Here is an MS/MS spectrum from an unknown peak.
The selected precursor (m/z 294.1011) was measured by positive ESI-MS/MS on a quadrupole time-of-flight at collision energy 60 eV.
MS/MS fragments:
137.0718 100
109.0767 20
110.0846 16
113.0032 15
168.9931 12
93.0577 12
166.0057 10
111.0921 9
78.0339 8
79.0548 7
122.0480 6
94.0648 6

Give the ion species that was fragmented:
[M+H]+
Uncharged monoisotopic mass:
293.0931
Formula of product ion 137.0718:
C7H9N2O+
Neutral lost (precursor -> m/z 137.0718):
C7H8ClNO
Formula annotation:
C14H16ClN3O2
Double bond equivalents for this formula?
8
Functional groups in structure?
amide, methoxy, benzene ring, pyrazole, aryl chloride
Propose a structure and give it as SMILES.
COc1ccc(Cl)cc1NC(=O)c1c(C)nn(C)c1C
